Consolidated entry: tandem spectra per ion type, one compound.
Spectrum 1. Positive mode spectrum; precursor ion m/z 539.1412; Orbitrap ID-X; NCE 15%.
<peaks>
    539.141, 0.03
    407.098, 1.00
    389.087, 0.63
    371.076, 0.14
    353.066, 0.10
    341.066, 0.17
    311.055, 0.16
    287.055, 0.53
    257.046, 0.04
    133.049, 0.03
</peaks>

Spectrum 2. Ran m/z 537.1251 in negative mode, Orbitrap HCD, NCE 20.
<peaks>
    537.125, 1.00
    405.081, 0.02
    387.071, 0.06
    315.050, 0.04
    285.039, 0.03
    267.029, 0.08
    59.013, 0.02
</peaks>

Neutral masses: 538.1339 from 539.1412 as [M+H]+, 538.1324 from 537.1251 as [M-H]-.
Formula: C24H26O14
Fragments: from the [M-H]- precursor, 387.071 C19H15O9-, 315.050 C16H11O7-, 285.039 C15H9O6-, 267.029 C15H7O5-
Np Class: Shikimates and Phenylpropanoids > Xanthones > Plant xanthones
Smiles: O=c1c2cc(O)ccc2oc2cc(O)c(C3OC(CO)C(O)C(O)C3OC3OCC(O)(CO)C3O)c(O)c12
Name: Sibiricaxanthone B
Main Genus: Polygala
